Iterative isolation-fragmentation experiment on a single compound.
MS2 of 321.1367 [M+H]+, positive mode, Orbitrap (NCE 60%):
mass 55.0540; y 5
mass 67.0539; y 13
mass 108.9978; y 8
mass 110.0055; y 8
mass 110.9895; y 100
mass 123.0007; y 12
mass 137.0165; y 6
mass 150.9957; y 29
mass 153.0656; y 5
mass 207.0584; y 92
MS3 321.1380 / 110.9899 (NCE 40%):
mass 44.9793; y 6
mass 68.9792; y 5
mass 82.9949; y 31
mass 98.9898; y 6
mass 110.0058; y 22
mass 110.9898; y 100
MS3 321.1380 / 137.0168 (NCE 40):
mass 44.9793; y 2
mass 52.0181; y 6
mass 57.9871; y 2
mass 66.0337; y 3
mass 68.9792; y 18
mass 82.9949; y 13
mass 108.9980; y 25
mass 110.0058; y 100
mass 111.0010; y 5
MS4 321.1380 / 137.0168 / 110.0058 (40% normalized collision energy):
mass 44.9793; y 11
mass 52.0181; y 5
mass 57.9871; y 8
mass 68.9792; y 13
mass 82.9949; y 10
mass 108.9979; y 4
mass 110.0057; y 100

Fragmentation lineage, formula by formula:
C15H21N4O2S+, minus C9H16N2O2 gives C6H5N2S+, minus CHN gives C5H4NS+
Q: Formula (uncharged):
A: C15H20N4O2S
Q: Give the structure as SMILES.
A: CC(C)NC(=O)N1CCCC(c2nnc(-c3cccs3)o2)C1
